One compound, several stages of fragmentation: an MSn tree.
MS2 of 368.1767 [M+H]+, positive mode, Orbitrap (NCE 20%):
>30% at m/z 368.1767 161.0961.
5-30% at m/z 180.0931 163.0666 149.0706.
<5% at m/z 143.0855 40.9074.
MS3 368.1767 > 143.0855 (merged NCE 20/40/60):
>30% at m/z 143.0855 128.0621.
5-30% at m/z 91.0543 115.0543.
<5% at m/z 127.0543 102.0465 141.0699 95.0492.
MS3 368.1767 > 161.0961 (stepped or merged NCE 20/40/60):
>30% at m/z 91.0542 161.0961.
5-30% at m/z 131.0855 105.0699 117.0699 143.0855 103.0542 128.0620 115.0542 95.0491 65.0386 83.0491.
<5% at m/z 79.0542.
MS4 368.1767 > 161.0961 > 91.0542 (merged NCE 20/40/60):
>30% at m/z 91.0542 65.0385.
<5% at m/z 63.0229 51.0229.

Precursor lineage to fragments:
C21H23FN3O2+ -(C10H12FN3O2)-> C11H11+
C21H23FN3O2+ -(C10H10FN3O)-> C11H13O+ -(C4H6O)-> C7H7+
Formula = C21H22FN3O2
Smiles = Cn1c(CNC(=O)C2(c3ccccc3)CCOCC2)nc2cc(F)ccc21
Name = N-[(5-fluoro-1-methyl-1H-1,3-benzodiazol-2-yl)methyl]-4-phenyloxane-4-carboxamide
